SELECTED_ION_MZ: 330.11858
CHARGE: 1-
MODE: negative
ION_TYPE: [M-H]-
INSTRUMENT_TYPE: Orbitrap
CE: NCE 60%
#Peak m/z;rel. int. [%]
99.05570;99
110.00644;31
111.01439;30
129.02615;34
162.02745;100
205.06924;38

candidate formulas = C13H16F3N5O2 (+0.7 ppm), C14H20F2N3O2P (-0.8 ppm), C17H24Cl2FN (-3.4 ppm), C10H18ClN9O2 (-4.1 ppm); 27 CHNOPSFCl formulas within 5 ppm
formula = C13H16F3N5O2
groups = amide; piperazine; pyrimidine; trifluoromethyl
smiles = CC(=O)NCC(=O)N1CCN(c2cc(C(F)(F)F)ncn2)CC1
